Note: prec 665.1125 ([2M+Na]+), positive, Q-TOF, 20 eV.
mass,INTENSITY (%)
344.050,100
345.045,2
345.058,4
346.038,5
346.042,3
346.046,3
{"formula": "C14H15N3O2S2", "rdbe": "9"}
